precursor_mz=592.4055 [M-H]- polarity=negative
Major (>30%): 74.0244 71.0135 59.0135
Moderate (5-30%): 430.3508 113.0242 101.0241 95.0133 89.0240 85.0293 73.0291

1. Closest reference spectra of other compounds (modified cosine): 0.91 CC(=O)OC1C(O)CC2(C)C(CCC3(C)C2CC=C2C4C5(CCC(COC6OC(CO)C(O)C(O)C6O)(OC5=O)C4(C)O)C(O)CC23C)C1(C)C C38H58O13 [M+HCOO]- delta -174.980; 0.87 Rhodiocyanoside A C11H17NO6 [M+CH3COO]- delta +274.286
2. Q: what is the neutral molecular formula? C30H59NO10
3. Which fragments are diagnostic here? 113.0242 = hexuronic-acid or hexose ring fragment, 74.0244 = glycinate, 59.0135 = acetate or sugar cross-ring ion
4. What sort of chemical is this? Fatty Acyls / Fatty acyl glycosides
5. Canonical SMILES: CC(O)C(CCCCCCCCCCCCCCCCC(O)C(C)NCC(=O)O)OC1OC(CO)C(O)C(O)C1O
6. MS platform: Orbitrap ID-X
7. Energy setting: NCE 60%
